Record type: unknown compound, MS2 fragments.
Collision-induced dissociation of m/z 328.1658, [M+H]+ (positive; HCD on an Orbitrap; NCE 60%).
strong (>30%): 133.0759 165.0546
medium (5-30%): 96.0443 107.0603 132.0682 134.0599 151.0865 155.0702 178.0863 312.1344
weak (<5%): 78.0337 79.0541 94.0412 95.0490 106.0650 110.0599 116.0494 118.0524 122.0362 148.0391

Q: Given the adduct [M+H]+, what is the neutral mass? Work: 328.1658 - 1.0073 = 327.1585 Da.
19 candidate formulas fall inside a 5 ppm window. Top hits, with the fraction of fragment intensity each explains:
C18H21N3O3 +0.7 ppm, 100%
C16H23F2N3S +1.4 ppm, 78%
C15H22FN3O4 -2.8 ppm, 100%
C13H22ClN7O +3.3 ppm, 76%
C12H22N7O2P +3.9 ppm, 79%
Rather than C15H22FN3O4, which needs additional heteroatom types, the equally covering C18H21N3O3 is selected (+0.7 ppm, RDBE 10).
Can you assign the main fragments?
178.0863 C10H12NO2+, loss of C8H10N2O
165.0546 C9H9O3+, loss of C9H13N3
134.0599 C8H8NO+, loss of C10H14N2O2
133.0759 C8H9N2+, loss of C10H13NO3
132.0682 C8H8N2+, loss of C10H14NO3
107.0603 C6H7N2+, loss of C12H15NO3
96.0443 C5H6NO+, loss of C13H16N2O2
Parts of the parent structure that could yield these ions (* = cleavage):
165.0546 *C(=O)c1ccc(OC)c(OC)c1
133.0759 *C1CN(c2ccccn2)C1
132.0682 *C1CN(c2ccccn2)C1
We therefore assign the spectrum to COc1ccc(C(=O)N(C)C2CN(c3ccccn3)C2)cc1OC, a compound of formula C18H21N3O3.
